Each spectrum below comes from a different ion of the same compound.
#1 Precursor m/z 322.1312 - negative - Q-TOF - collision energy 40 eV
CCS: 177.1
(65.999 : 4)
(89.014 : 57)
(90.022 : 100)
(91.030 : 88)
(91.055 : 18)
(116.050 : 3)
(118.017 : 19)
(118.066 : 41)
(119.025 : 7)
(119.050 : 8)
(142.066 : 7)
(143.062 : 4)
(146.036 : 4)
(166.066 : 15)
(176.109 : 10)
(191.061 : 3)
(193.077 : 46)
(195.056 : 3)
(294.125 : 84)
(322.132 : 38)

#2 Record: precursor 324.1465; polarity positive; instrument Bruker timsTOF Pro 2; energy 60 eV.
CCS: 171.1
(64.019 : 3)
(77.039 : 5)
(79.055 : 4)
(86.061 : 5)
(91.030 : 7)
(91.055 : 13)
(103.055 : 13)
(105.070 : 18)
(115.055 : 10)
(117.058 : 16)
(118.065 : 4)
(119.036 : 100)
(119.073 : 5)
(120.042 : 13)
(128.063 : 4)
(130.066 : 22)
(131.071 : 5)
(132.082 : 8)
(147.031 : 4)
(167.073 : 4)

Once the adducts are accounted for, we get 323.1385 from 322.1312 as [M-H]-; 323.1392 from 324.1465 as [M+H]+.
1. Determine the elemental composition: C17H17N5O2
2. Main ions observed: from the [M+H]+ precursor, 130.066 C9H8N+, 119.036 C5H3N4+, 117.058 C8H7N+, 105.070 C8H9+, 91.055 C7H7+
3. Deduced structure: O=C(c1ccc2[nH]nnc2n1)N1CCCOC(c2ccccc2)C1
